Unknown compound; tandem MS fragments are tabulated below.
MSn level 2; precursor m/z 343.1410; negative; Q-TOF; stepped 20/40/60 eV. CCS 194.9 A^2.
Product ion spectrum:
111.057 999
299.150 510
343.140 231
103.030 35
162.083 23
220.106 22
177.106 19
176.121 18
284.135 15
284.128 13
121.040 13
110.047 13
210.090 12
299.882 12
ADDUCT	[M-H]-
FORMULA	C17H20N4O4
SMILES	CC(C)c1nc(C2(NC(=O)c3cccc(C(=O)O)n3)CCCC2)no1
